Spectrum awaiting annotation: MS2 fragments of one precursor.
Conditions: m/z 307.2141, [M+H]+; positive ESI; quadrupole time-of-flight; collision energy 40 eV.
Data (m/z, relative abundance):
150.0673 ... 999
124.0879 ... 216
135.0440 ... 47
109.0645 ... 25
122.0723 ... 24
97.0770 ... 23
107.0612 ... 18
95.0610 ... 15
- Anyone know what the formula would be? C16H26N4O2
- Structure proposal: CCc1ncc(NC(=O)NCC2CC(C)(C)OC2(C)C)cn1
- Exam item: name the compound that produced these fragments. 1-(2-ethylpyrimidin-5-yl)-3-[(2,2,5,5-tetramethyloxolan-3-yl)methyl]urea
